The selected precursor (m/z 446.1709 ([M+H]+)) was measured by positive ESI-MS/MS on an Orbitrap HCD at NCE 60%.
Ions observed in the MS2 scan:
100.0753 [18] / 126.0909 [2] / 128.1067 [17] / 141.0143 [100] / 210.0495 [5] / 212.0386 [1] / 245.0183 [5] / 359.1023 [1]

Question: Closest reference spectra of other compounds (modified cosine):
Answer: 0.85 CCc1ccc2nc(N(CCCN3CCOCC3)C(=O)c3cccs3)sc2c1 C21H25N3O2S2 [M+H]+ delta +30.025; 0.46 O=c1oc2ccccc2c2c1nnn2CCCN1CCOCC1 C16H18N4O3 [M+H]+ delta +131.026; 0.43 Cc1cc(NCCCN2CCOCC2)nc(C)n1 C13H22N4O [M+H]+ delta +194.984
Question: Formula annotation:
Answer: C23H25F2N3O2S
Question: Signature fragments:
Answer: 100.0753 = methylene-morpholinium
Question: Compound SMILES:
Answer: C(CN1CCOCC1)CN(C(=O)c1ccc(F)cc1F)c1nc2c(C)ccc(C)c2s1
